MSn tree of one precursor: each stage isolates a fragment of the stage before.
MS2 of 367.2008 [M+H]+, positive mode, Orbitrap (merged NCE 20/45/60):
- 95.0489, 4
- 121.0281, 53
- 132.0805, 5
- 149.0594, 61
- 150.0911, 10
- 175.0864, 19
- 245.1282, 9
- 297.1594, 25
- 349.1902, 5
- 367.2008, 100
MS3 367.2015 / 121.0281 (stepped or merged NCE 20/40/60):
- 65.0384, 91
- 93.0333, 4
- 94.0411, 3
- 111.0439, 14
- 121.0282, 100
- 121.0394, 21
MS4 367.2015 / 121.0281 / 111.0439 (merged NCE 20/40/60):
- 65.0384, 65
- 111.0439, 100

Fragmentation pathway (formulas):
C22H27N2O3+, minus C15H22N2O gives C7H5O2+
- What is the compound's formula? C22H26N2O3
- Top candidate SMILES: CCOc1ccc(C(=O)Nc2ccc3c(c2)N(C(=O)C(C)C)CCC3)cc1
